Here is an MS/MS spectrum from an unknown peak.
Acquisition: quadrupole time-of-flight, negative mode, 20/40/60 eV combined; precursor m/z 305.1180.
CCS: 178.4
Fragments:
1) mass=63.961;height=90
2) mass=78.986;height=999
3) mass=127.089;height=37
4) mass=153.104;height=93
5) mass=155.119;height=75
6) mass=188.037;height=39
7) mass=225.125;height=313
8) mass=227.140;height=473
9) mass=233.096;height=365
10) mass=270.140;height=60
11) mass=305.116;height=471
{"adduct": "[M-H]-", "formula": "C12H22N2O5S", "groups": "carboxylic acid, amide, sulfonamide, piperidine", "smiles": "CCN(CCC(=O)O)C(=O)C1CCCCN1S(C)(=O)=O"}
